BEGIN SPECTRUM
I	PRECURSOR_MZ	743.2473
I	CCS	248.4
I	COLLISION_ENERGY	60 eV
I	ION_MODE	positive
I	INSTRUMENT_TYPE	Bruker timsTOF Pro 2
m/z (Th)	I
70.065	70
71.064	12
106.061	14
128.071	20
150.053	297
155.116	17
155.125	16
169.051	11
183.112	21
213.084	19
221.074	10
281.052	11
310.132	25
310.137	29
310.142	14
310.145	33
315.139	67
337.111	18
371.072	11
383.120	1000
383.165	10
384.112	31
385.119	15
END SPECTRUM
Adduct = [2M+Na]+
Formula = C16H19F3N2O4
Precursor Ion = C32H38F6N4NaO8+
Fragments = 150.053 C6H9NNaO2+, 70.065 C4H8N+
Diagnostic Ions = 70.065 = pyrrolinium (proline/pyrrolidine immonium)
Smiles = O=C(CN1CCCC1C(=O)O)NCc1cccc(OCC(F)(F)F)c1
